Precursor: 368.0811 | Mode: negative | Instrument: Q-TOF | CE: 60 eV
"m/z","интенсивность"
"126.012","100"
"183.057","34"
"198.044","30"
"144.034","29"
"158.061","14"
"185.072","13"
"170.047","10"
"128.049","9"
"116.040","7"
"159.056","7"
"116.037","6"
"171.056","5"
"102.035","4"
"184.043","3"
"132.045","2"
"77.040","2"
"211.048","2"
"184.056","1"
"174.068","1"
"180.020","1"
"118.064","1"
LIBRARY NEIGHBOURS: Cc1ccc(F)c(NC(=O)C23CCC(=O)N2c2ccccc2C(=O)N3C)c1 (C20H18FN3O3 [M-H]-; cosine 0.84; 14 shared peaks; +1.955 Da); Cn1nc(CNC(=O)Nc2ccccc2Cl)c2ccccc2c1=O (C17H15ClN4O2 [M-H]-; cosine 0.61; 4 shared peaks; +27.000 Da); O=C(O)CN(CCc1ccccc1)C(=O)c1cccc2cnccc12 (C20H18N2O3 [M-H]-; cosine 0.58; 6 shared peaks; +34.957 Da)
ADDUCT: [M-H]-
FORMULA: C19H16ClN3O3
FRAGMENTS: 183.057 C11H7N2O-; 158.061 C10H8NO-; 126.012 C6H5ClN-
RDBE: 13
SMILES: CN1C(=O)c2ccccc2N2C(=O)CCC12C(=O)Nc1ccc(Cl)cc1
